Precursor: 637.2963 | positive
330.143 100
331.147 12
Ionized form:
[2M+Na]+
What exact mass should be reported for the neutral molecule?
307.1532
Candidate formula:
C15H21N3O4
Label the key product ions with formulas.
330.143 C15H21N3NaO4+
Instrument:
Bruker timsTOF Pro 2
Energy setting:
20 eV
Collision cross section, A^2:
259.1
